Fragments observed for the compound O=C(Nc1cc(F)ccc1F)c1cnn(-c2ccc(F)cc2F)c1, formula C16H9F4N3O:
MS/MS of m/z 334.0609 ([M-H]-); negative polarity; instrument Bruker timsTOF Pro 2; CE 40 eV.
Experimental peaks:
88.020(3) "C6H2N-"; 108.026(9) "C6H3FN-"; 128.032(84) "C6H4F2N-"; 139.030(5) "C9H3N2-"; 152.031(6); 159.037(100) "C9H4FN2-"; 174.024(10); 175.032(10);
179.044(7); 184.031(2) "C10H3FN3-"; 200.026(4) "C10H3FN3O-"; 267.037(2); 287.045(21); 294.048(6) "C16H6F2N3O-"
CCS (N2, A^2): 173.4
